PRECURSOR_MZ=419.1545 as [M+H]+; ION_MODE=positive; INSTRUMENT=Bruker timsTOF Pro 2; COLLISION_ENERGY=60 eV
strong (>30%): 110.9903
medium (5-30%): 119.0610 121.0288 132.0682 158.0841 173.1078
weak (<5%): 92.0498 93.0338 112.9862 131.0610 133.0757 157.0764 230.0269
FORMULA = C23H22N4O2S
GROUPS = amide, benzene ring, thiophene, imidazole
SMILES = CC(C)C(NC(=O)c1ccc(NC(=O)c2cccs2)cc1)c1nc2ccccc2[nH]1
